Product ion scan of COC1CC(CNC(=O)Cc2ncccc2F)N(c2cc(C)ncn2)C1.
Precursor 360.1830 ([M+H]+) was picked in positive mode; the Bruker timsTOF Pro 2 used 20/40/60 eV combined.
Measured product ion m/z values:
strong (>30%): 110.0407 134.0719 138.0356 174.1031 206.1294 223.1560 360.1840
medium (5-30%): 249.1352
Ion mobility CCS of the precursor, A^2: 185.1
